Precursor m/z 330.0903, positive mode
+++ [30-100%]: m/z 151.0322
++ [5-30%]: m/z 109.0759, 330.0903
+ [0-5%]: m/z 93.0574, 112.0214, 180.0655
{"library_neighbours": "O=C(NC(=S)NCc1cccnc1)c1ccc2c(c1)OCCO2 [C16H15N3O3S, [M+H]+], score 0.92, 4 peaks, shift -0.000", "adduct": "[M+H]+", "candidate_formulas": "C11H22Cl2N3O2P (+1.1 ppm), C16H15N3O3S (-1.2 ppm), C10H18Cl2FN5O2 (+2.6 ppm), C11H18F2NO6P (-2.9 ppm), C16H13ClFN5 (-4.0 ppm); 38 CHNOPSFCl formulas within 5 ppm", "formula": "C16H15N3O3S", "precursor_ion": "C16H16N3O3S+", "fragments": "180.0655 C9H10NO3+, 151.0322 C7H7N2S+, 109.0759 C6H9N2+", "smiles": "COC(=O)c1cccc(C(=O)NC(=S)NCc2cccnc2)c1", "instrument": "Orbitrap ID-X", "collision_energy": "NCE 20%"}
